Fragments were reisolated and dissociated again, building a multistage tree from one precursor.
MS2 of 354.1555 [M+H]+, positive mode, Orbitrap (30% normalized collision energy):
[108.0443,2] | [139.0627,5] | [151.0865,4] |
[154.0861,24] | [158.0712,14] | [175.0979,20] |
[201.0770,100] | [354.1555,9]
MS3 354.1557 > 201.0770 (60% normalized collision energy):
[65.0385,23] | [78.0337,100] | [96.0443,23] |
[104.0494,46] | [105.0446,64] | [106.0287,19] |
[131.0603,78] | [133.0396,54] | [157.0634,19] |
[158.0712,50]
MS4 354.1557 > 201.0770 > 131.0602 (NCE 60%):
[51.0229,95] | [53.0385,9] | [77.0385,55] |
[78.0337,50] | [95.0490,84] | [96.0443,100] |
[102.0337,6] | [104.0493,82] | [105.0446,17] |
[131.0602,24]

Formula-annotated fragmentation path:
C18H20N5O3+ -(C8H11NO2)-> C10H9N4O+ -(C2H2N2O)-> C8H7N2+
- What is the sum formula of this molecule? C18H19N5O3
- Annotation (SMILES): COc1ccc(OC)c(NC(=O)NCc2cccnc2-n2ccnc2)c1
